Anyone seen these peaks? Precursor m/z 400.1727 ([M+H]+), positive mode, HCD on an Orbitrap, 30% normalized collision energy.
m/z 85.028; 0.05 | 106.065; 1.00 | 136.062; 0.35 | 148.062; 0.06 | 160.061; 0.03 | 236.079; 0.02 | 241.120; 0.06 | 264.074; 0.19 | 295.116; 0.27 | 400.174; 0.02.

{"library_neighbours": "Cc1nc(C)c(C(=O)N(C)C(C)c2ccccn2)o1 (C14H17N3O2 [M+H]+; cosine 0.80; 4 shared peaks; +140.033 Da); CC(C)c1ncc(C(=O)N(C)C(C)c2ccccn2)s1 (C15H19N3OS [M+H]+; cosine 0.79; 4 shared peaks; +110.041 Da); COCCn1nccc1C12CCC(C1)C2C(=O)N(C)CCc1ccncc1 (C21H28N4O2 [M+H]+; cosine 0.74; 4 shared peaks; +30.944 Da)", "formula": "C18H21N7O4", "precursor_ion": "C18H22N7O4+", "name": "Ab-meca", "smiles": "C(Nc1ncnc2c1ncn2C1OC(C(=O)NC)C(O)C1O)c1ccc(N)cc1"}
